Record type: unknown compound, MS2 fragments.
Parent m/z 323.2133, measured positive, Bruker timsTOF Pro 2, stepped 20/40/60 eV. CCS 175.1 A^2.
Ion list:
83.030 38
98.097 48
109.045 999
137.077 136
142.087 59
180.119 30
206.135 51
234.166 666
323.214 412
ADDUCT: [M+H]+
FORMULA: C18H27FN2O2
SMILES: C1CCC(N(C)CC(=O)O)CCN1CC(C)c1ccc(F)cc1
